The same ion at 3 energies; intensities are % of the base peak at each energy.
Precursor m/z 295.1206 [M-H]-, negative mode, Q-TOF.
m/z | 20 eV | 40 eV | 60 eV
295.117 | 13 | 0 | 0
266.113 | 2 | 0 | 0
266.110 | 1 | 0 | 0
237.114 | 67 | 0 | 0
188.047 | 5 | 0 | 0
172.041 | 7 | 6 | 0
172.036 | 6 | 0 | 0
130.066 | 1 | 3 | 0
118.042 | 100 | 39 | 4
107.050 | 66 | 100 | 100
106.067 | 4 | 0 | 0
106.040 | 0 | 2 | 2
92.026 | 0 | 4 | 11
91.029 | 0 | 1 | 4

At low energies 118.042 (C6H4N3-) dominates the spectrum; 107.050 (C7H7O-) does so at high energies.
1. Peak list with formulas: 118.042 C6H4N3-; 107.050 C7H7O-
2. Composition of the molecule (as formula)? C16H16N4O2
3. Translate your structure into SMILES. Cc1cccc(OCC(=O)NCc2nnc3ccccn23)c1
